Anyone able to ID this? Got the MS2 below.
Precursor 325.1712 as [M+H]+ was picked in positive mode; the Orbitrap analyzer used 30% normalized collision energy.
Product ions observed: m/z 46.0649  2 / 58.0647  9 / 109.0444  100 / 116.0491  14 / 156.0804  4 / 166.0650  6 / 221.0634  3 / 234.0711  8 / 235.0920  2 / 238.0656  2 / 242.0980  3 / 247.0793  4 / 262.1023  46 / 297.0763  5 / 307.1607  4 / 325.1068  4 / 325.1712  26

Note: [M+H]+ assumed; M = 325.1712 - 1.0073 = 324.1639 Da.
15 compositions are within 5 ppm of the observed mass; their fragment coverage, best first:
C20H21FN2O +0.4 ppm, 70%
C17H22F2N2O2 -3.1 ppm, 62%
C10H19F3N8O +1.6 ppm, 61%
C15H21F5N2 +4.4 ppm, 53%
Since C20H21FN2O explains more fragment intensity than any rival, it was chosen (+0.4 ppm, RDBE 11).
Taking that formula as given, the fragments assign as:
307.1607 C20H20FN2+, loss of water (H2O)
262.1023 C18H13FN+, loss of C2H9NO
247.0793 C17H10FN+, loss of C3H12NO
234.0711 C16H9FN+, loss of C4H13NO
166.0650 C12H8N+, loss of C8H14FNO
156.0804 C11H10N+, loss of C9H12FNO
116.0491 C8H6N+, loss of C12H16FNO
109.0444 C7H6F+, loss of C13H16N2O; fluorobenzyl
58.0647 C3H8N+, loss of C17H14FNO; dimethyliminium
What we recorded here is Escitalopram, with formula C20H21FN2O and SMILES CN(C)CCCC1(c2ccc(F)cc2)OCc2cc(C#N)ccc21.
